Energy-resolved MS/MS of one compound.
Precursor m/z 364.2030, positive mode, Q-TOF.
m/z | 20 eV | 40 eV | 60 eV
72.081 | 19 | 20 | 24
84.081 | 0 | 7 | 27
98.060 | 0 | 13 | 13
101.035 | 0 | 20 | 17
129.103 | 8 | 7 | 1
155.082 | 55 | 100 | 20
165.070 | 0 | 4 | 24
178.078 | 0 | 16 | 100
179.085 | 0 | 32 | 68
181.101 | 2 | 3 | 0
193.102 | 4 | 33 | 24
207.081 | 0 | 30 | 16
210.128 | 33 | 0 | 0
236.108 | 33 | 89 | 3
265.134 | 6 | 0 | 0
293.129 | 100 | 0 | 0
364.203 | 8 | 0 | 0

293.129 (C18H17N2O2+) is most intense at low collision energy but is overtaken by 178.078 (C14H10+) at high collision energy.
State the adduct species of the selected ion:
[M+H]+
What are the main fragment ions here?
293.129 C18H17N2O2+, 236.108 C16H14NO+, 210.128 C15H16N+, 207.081 C15H11O+, 193.102 C15H13+, 179.085 C14H11+, 178.078 C14H10+, 165.070 C13H9+
Give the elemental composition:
C22H25N3O2
Structure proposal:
O=C(CNC(=O)N1CC=C(c2cccc3ccccc23)CC1)N1CCCC1
